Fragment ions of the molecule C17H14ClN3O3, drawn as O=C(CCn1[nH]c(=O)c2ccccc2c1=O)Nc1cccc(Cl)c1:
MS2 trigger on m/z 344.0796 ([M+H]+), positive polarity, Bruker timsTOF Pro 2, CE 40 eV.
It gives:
mz,intensity,formula
128.0263,74,C6H7ClN+
130.0289,235,C8H4NO+
140.0267,25,C7H7ClN+
148.0398,75,
159.0440,28,
163.0506,943,C8H7N2O2+
164.0259,32,C9H7ClN+
175.0507,999,C9H7N2O2+
182.0372,87,C9H9ClNO+
217.0612,53,C11H9N2O3+
Ion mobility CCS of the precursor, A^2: 180.7
